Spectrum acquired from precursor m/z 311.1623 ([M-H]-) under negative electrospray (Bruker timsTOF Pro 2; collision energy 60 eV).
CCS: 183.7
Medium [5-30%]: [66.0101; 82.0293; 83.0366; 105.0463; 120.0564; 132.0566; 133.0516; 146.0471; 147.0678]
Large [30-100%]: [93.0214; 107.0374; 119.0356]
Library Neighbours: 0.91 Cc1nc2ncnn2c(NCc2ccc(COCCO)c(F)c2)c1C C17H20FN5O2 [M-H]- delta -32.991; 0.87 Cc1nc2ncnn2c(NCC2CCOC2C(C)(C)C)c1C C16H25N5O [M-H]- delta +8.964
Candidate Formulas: C16H20N6O (-0.9 ppm), C14H25N4O2P (-6.2 ppm), C15H25ClN4O (-6.8 ppm); 29 CHNOPSFCl formulas within 10 ppm
Formula: C16H20N6O
Precursor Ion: C16H19N6O-
Fragments: 147.0678 C7H7N4-, 146.0471 C6H4N5-, 133.0516 C6H5N4-
Smiles: CCCOc1cc(CNc2c(C)c(C)nc3ncnn23)ccn1
